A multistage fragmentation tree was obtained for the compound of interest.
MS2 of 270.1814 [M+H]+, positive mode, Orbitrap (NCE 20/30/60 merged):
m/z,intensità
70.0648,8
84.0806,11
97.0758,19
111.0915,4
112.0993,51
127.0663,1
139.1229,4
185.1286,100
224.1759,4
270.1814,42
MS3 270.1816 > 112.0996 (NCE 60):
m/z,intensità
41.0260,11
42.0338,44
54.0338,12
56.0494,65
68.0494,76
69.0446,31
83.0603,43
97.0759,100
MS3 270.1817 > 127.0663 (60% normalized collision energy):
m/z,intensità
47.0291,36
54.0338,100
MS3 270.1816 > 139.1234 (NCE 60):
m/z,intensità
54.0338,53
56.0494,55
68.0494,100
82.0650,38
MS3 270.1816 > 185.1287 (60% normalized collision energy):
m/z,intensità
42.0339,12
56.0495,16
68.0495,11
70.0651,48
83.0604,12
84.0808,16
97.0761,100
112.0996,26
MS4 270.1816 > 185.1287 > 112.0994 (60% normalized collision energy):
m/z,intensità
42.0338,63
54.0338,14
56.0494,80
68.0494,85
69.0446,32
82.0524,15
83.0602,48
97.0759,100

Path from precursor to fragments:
C13H24N3O3+ -(C7H12NO3)-> C6H12N2+
C13H24N3O3+ -(C5H9NO3)-> C8H15N2+
C13H24N3O3+ -(C4H7NO)-> C9H17N2O2+ -(C3H5O2)-> C6H12N2+
1. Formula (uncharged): C13H23N3O3
2. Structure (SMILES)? C1CN(C(C)C(=O)NC2CC2)CCN1C(C)C(=O)O
